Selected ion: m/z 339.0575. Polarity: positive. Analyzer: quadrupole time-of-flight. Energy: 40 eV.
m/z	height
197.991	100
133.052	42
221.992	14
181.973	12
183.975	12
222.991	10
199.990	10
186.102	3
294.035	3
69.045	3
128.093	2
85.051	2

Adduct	[M+H]+
Formula	C12H15BrN6O
Rdbe	8
Groups	amide, tertiary amine, benzene ring, aryl bromide
Smiles	CN(Cc1nnn(C)n1)C(C(N)=O)c1cccc(Br)c1
